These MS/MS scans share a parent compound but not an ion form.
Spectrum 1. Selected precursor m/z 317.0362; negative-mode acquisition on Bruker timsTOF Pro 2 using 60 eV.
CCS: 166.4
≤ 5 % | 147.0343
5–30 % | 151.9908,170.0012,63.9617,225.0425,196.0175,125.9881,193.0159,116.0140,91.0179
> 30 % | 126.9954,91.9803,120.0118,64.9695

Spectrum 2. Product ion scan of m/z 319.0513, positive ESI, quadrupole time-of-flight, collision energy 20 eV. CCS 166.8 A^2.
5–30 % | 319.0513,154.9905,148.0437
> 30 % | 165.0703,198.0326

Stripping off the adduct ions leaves 318.0435 from 317.0362 as [M-H]-, 318.0440 from 319.0513 as [M+H]+.
FORMULA: C12H15ClN2O4S
FRAGMENTS: from the [M-H]- precursor, 151.9908 C7H3ClNO-; 126.9954 C6H4ClO-; 120.0118 C3H6NO2S-; 91.9803 CH2NO2S-; 64.9695 HO2S-
SMILES: O=S1(=O)CCCN1CCNC(=O)c1cc(Cl)ccc1O
NAME: 5-chloro-N-[2-(1,1-dioxo-1lambda6,2-thiazolidin-2-yl)ethyl]-2-hydroxybenzamide
